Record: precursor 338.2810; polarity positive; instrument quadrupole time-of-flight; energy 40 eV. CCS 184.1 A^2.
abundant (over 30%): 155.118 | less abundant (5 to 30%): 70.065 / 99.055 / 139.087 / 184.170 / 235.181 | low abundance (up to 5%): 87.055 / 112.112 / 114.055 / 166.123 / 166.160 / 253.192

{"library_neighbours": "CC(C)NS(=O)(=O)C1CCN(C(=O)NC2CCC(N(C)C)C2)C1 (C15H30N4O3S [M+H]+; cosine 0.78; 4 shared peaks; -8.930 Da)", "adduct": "[M+H]+", "neutral_mass": "337.2729", "formula": "C19H35N3O2", "fragments": "253.192 C14H25N2O2+; 235.181 C14H23N2O+; 184.170 C11H22NO+; 166.123 C10H16NO+; 155.118 C8H15N2O+; 139.087 C7H11N2O+; 99.055 C4H7N2O+; 70.065 C4H8N+", "diagnostic_ions": "70.065 = pyrrolinium (proline/pyrrolidine immonium)", "smiles": "CC1CCCN1CCNC(=O)N1CCCC1C1CCCCC1(C)O"}
